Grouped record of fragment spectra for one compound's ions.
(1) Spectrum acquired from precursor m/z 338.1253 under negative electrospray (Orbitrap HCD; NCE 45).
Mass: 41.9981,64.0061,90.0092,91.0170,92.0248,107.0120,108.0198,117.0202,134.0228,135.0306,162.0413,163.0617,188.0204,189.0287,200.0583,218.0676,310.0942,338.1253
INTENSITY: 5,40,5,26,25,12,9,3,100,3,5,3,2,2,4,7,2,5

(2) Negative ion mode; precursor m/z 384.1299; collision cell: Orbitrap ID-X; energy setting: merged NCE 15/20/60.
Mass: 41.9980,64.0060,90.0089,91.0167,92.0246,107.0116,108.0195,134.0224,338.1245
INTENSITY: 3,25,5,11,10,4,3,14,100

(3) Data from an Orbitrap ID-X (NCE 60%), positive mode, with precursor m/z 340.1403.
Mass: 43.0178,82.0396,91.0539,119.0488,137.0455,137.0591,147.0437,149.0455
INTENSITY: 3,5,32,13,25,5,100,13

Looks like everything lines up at 339.1326 from 338.1253 as [M-H]-, 339.1317 from 384.1299 as [M+HCOO]-, 339.1330 from 340.1403 as [M+H]+ neutral.
1. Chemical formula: C17H17N5O3
2. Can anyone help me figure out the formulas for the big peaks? from the [M-H]- precursor, 218.0676 C9H8N5O2-, 162.0413 C6H4N5O-, 135.0306 C5H3N4O-, 134.0228 C5H2N4O-, 41.9981 CNO-
3. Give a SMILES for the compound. c1cc(C(C)=O)ccc1C(=O)NCc1nnc2c(OCC)nccn12
